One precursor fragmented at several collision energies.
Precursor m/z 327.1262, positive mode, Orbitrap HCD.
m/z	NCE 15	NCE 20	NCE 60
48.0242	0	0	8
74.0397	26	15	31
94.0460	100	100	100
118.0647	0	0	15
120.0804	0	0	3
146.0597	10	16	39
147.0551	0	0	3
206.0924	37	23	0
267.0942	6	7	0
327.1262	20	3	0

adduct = [M+H]+
formula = C14H16F2N4O3
smiles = NC(CC(F)F)C(=O)Nc1ccc(C2CC(=O)NC(=O)N2)cc1
